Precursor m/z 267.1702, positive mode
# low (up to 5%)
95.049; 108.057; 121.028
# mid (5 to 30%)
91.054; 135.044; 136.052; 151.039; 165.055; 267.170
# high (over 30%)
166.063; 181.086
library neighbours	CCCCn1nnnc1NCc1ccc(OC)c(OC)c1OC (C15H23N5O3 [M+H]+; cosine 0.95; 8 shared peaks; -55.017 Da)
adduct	[M+H]+
candidate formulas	C14H22N2O3 (-0.4 ppm), C9H23ClN6O (+2.8 ppm), C11H23FN2O4 (-4.7 ppm); 6 CHNOPSFCl formulas within 5 ppm
formula	C14H22N2O3
class	Benzenoids > Benzene and substituted derivatives > Phenylmethylamines
smiles	COc1ccc(CN2CCNCC2)c(OC)c1OC
name	Trimetazidine
instrument	Orbitrap ID-X
collision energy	merged NCE 15/20/60
